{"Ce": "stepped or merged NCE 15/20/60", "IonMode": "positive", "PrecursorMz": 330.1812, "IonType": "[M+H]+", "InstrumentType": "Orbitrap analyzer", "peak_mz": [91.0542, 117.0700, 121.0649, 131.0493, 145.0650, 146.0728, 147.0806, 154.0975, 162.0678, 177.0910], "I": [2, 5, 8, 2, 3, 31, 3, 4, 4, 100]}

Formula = C18H23N3O3
Groups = amide; methoxy; benzene ring; pyrazole
Smiles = COc1cc2c(cc1OC)C(NC(=O)CCCn1cccn1)CC2
